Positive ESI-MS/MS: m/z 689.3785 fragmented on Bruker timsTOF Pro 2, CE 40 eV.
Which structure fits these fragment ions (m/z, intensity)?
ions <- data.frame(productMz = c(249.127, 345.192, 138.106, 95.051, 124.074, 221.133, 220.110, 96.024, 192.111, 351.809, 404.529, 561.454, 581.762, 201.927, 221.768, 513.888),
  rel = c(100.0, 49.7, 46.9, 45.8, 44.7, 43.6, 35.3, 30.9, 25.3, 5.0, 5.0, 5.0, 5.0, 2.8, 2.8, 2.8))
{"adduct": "[2M+H]+", "formula": "C18H24N4O3", "smiles": "Cc1ccoc1CN(C)C(=O)C1CC(=O)N(C)C1c1cnn(C)c1C"}
